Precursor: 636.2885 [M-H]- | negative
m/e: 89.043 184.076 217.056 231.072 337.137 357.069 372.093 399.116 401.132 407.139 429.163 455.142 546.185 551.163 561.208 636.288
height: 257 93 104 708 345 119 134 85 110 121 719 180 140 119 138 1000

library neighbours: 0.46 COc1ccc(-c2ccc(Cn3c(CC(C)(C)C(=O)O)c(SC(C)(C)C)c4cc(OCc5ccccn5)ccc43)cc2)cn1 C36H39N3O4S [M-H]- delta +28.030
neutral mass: 637.2974
candidate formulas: C23H47ClF6N5O4P (-0.1 ppm), C25H50F2N3O9PS (-2.5 ppm), C38H43N3O4S (-2.6 ppm), C33H46F2NO7P (-3.5 ppm), C23H45F2N5O13 (-3.8 ppm); 264 CHNOPSFCl formulas within 5 ppm
formula: C38H43N3O4S
fragments: 546.185 C33H28N3O3S-, 455.142 C27H23N2O3S-, 429.163 C26H25N2O2S-, 337.137 C20H21N2OS-, 89.043 C4H9S-
class: Phenylpyridines
smiles: CCOc1ccc(-c2ccc(Cn3c(CC(C)(C)C(=O)O)c(SC(C)(C)C)c4cc(OCc5ccc(C)cn5)ccc43)cc2)cn1
name: Fiboflapon
instrument: Orbitrap ID-X, MSn scans merged into one pseudo-MS2
collision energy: stepped or merged NCE 20/30/40/60
